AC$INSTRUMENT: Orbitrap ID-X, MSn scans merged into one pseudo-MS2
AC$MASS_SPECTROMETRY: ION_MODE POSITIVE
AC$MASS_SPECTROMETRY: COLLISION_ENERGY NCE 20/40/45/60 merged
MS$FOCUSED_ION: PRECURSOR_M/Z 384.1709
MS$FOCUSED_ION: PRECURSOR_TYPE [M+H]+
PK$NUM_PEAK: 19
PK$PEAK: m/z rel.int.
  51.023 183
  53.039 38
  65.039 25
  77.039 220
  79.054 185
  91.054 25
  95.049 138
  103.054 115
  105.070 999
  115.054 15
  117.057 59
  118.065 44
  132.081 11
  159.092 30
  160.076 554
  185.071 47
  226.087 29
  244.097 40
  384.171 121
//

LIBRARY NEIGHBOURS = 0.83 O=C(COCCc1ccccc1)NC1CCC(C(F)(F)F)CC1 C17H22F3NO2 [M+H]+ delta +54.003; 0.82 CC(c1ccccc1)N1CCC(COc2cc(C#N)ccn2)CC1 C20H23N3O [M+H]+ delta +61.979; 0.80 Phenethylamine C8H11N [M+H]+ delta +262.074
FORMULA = C24H21N3O2
SMILES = Cc1cc(NC(=O)c2cccn(Cc3ccccc3C)c2=O)c2ccccc2n1
